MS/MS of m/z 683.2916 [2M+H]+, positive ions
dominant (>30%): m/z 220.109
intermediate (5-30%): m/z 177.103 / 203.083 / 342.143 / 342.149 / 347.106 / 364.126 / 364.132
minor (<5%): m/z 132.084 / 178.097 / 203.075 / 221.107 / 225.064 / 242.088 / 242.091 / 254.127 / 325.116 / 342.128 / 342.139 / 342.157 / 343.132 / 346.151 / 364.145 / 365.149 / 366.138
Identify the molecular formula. C15H23N3O4S. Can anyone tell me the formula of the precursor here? C30H47N6O8S2+. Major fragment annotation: 220.109 C11H14N3O2+; 203.083 C11H11N2O2+; 177.103 C10H13N2O+. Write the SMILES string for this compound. CC(Nc1ccc(CS(=O)(=O)C(C)(C)C)cc1)C(=O)NC(N)=O. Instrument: Bruker timsTOF Pro 2. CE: 20/40/60 eV combined. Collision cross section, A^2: 246.9.
